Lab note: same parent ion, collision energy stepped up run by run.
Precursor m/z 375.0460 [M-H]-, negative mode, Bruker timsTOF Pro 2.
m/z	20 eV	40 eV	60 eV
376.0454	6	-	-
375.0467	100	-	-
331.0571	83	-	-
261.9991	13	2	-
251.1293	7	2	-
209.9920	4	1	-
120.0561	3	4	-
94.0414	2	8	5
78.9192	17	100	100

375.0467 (C16H16BrN4O2-) rules the low-energy spectrum, and 78.9192 (Br-) rules the high-energy one.
formula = C16H17BrN4O2
smiles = O=C(O)c1ccc(CN2CCN(c3cnccn3)CC2)c(Br)c1
